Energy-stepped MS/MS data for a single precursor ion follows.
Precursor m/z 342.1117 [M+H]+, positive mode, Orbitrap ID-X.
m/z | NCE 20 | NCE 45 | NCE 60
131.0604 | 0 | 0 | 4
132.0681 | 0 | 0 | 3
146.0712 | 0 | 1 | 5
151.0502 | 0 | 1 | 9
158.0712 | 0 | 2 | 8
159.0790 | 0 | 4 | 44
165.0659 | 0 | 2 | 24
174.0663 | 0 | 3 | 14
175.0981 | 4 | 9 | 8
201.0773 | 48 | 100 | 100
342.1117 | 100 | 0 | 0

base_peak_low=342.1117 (C17H17ClN5O+); base_peak_high=201.0773 (C10H9N4O+)
{"formula": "C17H16ClN5O", "smiles": "O=C(NCc1cccc(Cl)c1)NCc1ccnc(-n2ccnc2)c1"}
